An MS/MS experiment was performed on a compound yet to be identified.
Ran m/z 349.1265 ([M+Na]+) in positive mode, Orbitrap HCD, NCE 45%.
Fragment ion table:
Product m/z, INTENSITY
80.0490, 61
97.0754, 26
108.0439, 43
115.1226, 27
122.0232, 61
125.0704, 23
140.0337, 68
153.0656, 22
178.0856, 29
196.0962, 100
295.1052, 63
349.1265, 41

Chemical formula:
C17H18N4O3
Functional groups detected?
pyridine
What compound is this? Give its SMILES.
CC(C)Cn1cccc(-c2nc(Cn3ccccc3=O)no2)c1=O
